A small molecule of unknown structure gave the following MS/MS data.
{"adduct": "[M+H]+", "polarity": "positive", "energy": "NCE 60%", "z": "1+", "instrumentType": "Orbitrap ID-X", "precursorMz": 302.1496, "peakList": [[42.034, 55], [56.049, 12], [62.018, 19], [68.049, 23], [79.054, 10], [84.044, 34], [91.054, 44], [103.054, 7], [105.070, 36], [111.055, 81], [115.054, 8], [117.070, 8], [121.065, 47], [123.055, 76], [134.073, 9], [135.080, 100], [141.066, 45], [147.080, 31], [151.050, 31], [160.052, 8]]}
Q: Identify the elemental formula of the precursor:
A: C16H20N3O3+
Q: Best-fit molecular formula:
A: C16H19N3O3
Q: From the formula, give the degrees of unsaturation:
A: 9
Q: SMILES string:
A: COc1ccc(CCNC(=O)Cn2cncc(C)c2=O)cc1
